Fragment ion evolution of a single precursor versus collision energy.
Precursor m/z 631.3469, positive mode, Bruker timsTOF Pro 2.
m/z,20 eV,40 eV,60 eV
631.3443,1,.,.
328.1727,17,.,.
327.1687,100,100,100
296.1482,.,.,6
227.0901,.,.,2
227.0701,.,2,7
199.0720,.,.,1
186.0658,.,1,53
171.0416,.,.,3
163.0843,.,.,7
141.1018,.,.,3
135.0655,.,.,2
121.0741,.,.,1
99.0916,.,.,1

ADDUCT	[2M+Na]+
FORMULA	C17H24N2O3
SMILES	CC1CNCCN1C(=O)COc1ccc(C=CC)cc1OC
